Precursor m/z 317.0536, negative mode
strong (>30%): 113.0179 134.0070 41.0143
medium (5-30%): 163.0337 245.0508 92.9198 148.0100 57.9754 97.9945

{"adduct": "[M-H]-", "neutral_mass": "318.0609", "candidate_formulas": "C14H14N4OS2 (-0.1 ppm), C7H16Cl2N6O4 (-0.4 ppm), C13H16ClFN2O2S (+1.2 ppm), C8H17Cl2FN6S (+3.9 ppm); 41 CHNOPSFCl formulas within 5 ppm", "formula": "C14H14N4OS2", "groups": "amide, benzene ring, thiazole", "smiles": "Cc1csc(NC(=O)CN(C)c2nc3ccccc3s2)n1", "instrument": "Orbitrap ID-X", "collision_energy": "NCE 60"}
